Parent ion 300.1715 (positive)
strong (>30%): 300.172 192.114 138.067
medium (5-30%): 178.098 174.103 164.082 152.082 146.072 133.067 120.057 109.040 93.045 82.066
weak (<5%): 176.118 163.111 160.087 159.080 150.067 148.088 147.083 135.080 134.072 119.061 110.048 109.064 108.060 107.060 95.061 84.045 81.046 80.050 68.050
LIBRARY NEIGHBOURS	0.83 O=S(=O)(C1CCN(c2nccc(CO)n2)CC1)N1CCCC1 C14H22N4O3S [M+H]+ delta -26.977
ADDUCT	[M+H]+
NEUTRAL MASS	299.1634
CANDIDATE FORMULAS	C9H23ClFN7O (+1.9 ppm), C15H26NO3P (-2.7 ppm), C17H21N3O2 (+2.8 ppm), C14H25ClF3N (+4.9 ppm); 21 CHNOPSFCl formulas within 10 ppm
FORMULA	C17H21N3O2
PRECURSOR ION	C17H22N3O2+
SMILES	Cc1ccc(OC2CCN(c3nccc(CO)n3)CC2)cc1
INSTRUMENT	Bruker timsTOF Pro 2
COLLISION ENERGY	stepped 20/40/60 eV
CCS	179.5
